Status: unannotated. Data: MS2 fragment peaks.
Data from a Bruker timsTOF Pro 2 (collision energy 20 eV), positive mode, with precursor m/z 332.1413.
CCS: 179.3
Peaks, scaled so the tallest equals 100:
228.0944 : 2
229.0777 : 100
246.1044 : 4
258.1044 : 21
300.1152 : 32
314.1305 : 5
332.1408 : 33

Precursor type [M+H]+; M(neutral) = 332.1413 - 1.0073 = 331.1340 Da.
Elemental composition C17H18FN3O3 (+2.4 ppm, RDBE 10), picked from 56 formulas within 10 ppm.
Identify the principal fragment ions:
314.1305 C17H17FN3O2+, loss of water (H2O)
300.1152 C16H15FN3O2+, loss of methanol (CH4O)
258.1044 C14H13FN3O+, loss of C3H6O2 (methyl acetate or propionic acid)
246.1044 C13H13FN3O+, loss of C4H6O2
229.0777 C13H10FN2O+, loss of C4H9NO2
Spectrum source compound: COC(=O)CCNC(=O)c1nn(-c2ccc(F)cc2)c2c1CCC2, C17H18FN3O3.
